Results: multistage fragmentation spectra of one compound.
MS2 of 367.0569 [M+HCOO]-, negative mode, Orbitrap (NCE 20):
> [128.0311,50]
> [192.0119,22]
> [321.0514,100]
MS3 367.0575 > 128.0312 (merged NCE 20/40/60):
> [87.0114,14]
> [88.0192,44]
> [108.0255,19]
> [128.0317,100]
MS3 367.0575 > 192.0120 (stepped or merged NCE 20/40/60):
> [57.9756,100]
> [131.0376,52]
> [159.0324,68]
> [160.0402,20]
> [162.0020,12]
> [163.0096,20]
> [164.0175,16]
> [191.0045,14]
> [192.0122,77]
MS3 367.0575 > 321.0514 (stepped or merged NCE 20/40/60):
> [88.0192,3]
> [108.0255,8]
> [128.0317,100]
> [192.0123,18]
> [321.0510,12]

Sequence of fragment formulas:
C16H13F2N2O4S- -(C10H9NO4S)-> C6H4F2N-
C16H13F2N2O4S- -(C7H7F2NO2)-> C9H6NO2S-
C16H13F2N2O4S- -(CH2O2)-> C15H11F2N2O2S-
What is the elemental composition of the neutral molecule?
C15H12F2N2O2S
Resolved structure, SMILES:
Fc1cc(F)cc(NC(=S)NCc2ccc3c(c2)OCO3)c1
